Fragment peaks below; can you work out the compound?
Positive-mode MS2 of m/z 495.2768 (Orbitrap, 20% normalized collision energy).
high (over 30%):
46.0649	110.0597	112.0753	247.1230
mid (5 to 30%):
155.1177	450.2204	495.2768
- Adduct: [M+H]+
- What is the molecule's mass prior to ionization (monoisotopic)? 494.2682
- Which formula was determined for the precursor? C31H35N4O2+
- Main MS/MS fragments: 450.2204 C29H28N3O2+, 247.1230 C17H15N2+, 155.1177 C8H15N2O+, 110.0597 C6H8NO+, 46.0649 C2H8N+
- Peak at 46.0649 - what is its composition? C2H8N+
- Annotated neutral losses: C2H7N (dimethylamine or ethylamine) to 450.2204
- What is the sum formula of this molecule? C31H34N4O2
- What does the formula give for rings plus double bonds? 17
- Substructures: amide, secondary amine, benzene ring, pyrazole
- Top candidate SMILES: CCC(=C(c1ccc(OCCNCC=CC(=O)N(C)C)cc1)c1ccc2[nH]ncc2c1)c1ccccc1
